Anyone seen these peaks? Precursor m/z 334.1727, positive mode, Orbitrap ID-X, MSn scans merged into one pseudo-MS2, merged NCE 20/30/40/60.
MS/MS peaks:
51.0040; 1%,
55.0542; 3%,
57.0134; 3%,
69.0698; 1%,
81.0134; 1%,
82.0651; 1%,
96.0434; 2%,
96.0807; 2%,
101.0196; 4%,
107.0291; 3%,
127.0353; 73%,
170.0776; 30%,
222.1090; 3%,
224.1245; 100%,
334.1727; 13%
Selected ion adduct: [M+H]+. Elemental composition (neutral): C18H21F2N3O. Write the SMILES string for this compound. Cc1cnc(OCC2CCCN(Cc3cc(F)cc(F)c3)C2)nc1.
